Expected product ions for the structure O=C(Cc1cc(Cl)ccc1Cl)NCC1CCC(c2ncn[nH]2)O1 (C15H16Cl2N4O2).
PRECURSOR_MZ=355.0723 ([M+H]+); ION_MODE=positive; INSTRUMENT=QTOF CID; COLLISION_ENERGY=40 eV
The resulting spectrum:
mz,intensity
80.050,3
96.056,7
98.035,12
107.060,3
108.056,19
110.072,4
122.072,11
124.087,9
134.072,100
151.098,13
152.083,54
158.977,55
169.110,19
203.999,5
